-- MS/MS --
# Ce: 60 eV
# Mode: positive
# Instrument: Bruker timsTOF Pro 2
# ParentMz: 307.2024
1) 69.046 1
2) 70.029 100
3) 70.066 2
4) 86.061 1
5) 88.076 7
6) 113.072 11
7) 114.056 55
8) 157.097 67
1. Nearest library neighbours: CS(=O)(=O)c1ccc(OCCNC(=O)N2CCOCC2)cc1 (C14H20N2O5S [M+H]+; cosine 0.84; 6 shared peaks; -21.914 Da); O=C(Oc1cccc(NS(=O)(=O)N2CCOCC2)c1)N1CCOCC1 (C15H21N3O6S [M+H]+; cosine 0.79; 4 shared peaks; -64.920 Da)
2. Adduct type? [M+H]+
3. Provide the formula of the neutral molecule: C17H26N2O3
4. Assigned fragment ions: 157.097 C7H13N2O2+; 114.056 C5H8NO2+; 113.072 C5H9N2O+; 88.076 C4H10NO+; 70.029 C3H4NO+
5. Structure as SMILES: C1CN(C(=O)NCCOc2cccc(C(C)(C)C)c2)CCO1
